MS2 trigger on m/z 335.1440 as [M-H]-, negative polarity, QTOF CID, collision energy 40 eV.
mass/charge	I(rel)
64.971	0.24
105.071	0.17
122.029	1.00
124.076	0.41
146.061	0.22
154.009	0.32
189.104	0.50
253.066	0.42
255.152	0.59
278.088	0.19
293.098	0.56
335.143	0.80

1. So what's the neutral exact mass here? 336.1508
2. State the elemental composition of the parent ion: C17H23N2O3S-
3. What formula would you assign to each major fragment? 293.098 C14H17N2O3S-, 255.152 C13H23N2OS-, 122.029 C3H8NO2S-
4. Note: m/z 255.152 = C13H23N2OS-
5. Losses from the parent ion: C3H6 (propene) to 293.098
6. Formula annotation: C17H24N2O3S
7. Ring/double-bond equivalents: 7
8. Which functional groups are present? amide; sulfonamide; benzene ring
9. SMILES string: CC(C)NS(=O)(=O)c1cccc(CNC(=O)CC2C=CCC2)c1
